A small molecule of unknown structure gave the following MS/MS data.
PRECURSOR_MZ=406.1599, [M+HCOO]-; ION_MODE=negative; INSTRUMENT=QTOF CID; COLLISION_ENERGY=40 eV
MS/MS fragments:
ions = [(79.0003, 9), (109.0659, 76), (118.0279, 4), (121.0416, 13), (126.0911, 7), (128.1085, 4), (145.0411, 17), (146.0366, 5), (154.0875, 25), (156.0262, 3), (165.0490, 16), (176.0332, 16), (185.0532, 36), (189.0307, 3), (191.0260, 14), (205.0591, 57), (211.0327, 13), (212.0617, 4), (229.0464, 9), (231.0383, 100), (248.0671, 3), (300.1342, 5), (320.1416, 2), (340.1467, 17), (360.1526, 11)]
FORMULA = C16H22F3N3O3
SMILES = O=C(NCc1ccnc(OCC(F)(F)F)c1)NC1CCCCC1CO
